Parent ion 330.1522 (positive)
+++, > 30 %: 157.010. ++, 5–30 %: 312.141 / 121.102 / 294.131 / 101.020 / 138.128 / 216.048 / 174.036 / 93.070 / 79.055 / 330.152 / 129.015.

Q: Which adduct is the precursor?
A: [M+H]+
Q: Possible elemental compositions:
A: C14H24ClN5S (+2.5 ppm), C16H21F2NO4 (+3.2 ppm), C16H24FNO3S (-3.6 ppm), C17H22F3NS (+7.3 ppm); 44 CHNOPSFCl formulas within 10 ppm
Q: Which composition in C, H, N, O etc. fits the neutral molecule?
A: C16H21F2NO4
Q: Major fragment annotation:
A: 312.141 C16H20F2NO3+, 294.131 C16H18F2NO2+, 157.010 C7H3F2O2+, 138.128 C9H16N+, 101.020 C5H3F2+
Q: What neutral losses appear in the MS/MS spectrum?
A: H2O (water) to 312.141; H4O2 (two waters) to 294.131
Q: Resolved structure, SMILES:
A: O=C(NC(CO)C(O)C1CCCCC1)c1ccc(O)c(F)c1F
Q: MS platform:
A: Bruker timsTOF Pro 2
Q: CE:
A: stepped 20/40/60 eV
Q: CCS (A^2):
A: 175.4
